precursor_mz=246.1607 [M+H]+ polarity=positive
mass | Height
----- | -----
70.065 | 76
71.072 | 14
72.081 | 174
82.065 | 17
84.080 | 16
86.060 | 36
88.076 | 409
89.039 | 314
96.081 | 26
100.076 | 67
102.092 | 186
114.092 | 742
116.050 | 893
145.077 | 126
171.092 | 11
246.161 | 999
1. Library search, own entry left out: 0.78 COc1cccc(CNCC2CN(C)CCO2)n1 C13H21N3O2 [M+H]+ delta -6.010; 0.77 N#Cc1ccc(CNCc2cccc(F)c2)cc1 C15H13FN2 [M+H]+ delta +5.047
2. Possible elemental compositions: C11H20FN3O2 (-2.2 ppm), C14H19N3O (+2.5 ppm), C12H24NO2P (-4.3 ppm), C9H19F4N3 (+7.8 ppm), C7H16FN9 (+8.8 ppm); 6 CHNOPSFCl formulas within 10 ppm
3. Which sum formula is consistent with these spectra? C14H19N3O
4. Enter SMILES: CN1CCOC(CNCc2cccc(C#N)c2)C1
5. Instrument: Bruker timsTOF Pro 2
6. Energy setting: 20/40/60 eV combined
7. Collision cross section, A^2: 156.1
